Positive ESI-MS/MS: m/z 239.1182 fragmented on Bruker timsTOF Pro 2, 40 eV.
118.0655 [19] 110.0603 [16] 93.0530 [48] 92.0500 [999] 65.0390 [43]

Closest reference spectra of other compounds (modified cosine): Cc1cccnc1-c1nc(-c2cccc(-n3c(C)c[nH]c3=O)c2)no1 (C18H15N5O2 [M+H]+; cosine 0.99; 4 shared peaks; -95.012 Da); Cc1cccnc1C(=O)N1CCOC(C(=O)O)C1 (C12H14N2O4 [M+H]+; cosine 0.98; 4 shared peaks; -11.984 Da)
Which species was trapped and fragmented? [M+H]+
Which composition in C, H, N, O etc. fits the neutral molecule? C15H14N2O
Index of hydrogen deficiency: 10
Output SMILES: Cc1cccc(C(=O)N2CCc3ccccc32)n1
Which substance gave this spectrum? 1-(6-methylpyridine-2-carbonyl)-2,3-dihydro-1H-indole
